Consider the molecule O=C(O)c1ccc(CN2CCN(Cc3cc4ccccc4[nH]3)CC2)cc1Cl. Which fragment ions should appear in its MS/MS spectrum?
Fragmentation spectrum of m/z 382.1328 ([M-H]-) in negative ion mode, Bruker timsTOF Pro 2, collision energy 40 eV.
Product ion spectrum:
M/Z | 129.0577 | 145.0770 | 152.0269 | 173.1060 | 338.1439
INTENSITY | 78 | 5 | 2 | 2 | 100
assignment | C9H7N- | C9H9N2- | C8H7ClN- | C11H13N2- | C20H21ClN3-
